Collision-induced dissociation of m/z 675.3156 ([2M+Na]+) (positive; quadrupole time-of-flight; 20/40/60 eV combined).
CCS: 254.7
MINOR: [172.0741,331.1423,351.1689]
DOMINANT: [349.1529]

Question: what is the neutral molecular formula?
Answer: C19H22N2O3
Question: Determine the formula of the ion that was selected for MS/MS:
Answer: C38H44N4NaO6+
Question: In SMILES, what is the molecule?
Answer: COc1ccccc1CCNC(=O)NC1c2ccccc2CC1O
Question: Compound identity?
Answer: 3-[(1S,2R)-2-hydroxy-2,3-dihydro-1H-inden-1-yl]-1-[2-(2-methoxyphenyl)ethyl]urea
